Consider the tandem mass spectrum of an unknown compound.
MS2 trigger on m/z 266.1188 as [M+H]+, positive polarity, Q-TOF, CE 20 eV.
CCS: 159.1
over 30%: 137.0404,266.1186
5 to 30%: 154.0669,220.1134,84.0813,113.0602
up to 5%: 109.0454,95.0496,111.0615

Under [M+H]+, neutral M equals 266.1188 - 1.0073 = 265.1115 Da.
Taking C14H16FNO3 from the 17 candidates at 10 ppm (+0.4 ppm error, RDBE 7).
Product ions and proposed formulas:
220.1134 C13H15FNO+, loss of formic acid (or H2O + CO) (CH2O2)
154.0669 C8H9FNO+, loss of C6H8O2
137.0404 C8H6FO+, loss of C6H11NO2
113.0602 C6H9O2+, loss of C8H8FNO
109.0454 C7H6F+, loss of C7H11NO3; fluorobenzyl
95.0496 C6H7O+, loss of C8H10FNO2
84.0813 C5H10N+, loss of C9H7FO3
Identified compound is 2-cyclopropyl-2-[(4-fluoro-3-methylphenyl)formamido]propanoic acid; C14H16FNO3; Cc1cc(C(=O)NC(C)(C(=O)O)C2CC2)ccc1F
